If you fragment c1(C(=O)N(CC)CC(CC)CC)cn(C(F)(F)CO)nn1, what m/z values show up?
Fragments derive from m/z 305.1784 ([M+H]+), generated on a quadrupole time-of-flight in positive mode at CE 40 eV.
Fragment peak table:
idx|mass/charge|intensity
1|80.0497|20
2|92.0496|47
3|100.0202|100
4|110.0594|15
5|112.0567|18
6|124.0781|10
7|130.0306|27
8|130.0671|26
